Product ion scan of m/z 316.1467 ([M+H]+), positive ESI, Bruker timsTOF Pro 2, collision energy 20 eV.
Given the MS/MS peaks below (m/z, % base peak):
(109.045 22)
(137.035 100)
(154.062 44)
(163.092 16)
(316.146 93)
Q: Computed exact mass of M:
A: 315.1383
Q: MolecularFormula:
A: C17H18FN3O2
Q: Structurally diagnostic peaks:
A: 109.045 = fluorobenzyl
Q: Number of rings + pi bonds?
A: 10
Q: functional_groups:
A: amide; benzene ring; pyrazole; aryl fluoride
Q: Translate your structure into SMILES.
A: O=C(NCC1(c2cccc(F)c2)CCC1)c1cc2n(n1)CCO2
